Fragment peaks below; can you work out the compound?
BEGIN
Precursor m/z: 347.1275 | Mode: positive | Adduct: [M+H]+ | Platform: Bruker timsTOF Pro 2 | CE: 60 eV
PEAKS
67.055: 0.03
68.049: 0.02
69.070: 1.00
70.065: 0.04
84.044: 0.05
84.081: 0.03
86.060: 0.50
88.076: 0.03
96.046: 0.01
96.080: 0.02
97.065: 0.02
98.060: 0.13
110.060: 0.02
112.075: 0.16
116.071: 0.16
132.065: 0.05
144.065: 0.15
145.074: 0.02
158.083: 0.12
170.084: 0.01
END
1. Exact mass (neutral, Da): 346.1199
2. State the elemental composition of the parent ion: C14H23N2O6S+
3. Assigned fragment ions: 132.065 C5H10NO3+; 116.071 C5H10NO2+; 112.075 C6H10NO+; 98.060 C5H8NO+; 86.060 C4H8NO+; 84.044 C4H6NO+; 70.065 C4H8N+; 69.070 C5H9+
4. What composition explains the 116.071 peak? C5H10NO2+
5. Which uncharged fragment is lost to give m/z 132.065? C9H13NO3S
6. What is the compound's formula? C14H22N2O6S
7. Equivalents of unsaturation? 5
8. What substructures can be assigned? carboxylic acid, amide, sulfonamide, morpholine
9. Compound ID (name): 4-[(1-cyclopentanecarbonylazetidin-3-yl)sulfonyl]morpholine-2-carboxylic acid
10. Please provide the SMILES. O=C(O)C1CN(S(=O)(=O)C2CN(C(=O)C3CCCC3)C2)CCO1
